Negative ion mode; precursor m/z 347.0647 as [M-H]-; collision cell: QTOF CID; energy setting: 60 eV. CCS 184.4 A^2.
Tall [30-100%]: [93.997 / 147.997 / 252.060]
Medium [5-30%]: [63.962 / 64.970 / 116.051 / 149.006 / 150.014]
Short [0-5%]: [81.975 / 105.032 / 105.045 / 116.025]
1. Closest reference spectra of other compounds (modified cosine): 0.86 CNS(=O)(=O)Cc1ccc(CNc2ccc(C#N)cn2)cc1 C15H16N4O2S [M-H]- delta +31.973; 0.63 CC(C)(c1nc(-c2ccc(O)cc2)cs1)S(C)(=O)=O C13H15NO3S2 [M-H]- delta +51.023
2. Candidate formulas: C13H17ClN2O7 (-1.3 ppm), C15H16N4O2S2 (+1.5 ppm), C12H17ClF4N2OS (+9.6 ppm); 119 CHNOPSFCl formulas within 10 ppm
3. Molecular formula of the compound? C15H16N4O2S2
4. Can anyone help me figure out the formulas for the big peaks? 252.060 C14H10N3S-; 147.997 C6H2N3S-; 93.997 CH4NO2S-
5. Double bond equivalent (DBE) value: 10
6. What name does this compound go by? N-methyl-1-{4-[({thieno[3,2-d]pyrimidin-4-yl}amino)methyl]phenyl}methanesulfonamide
7. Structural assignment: CNS(=O)(=O)Cc1ccc(CNc2ncnc3ccsc23)cc1
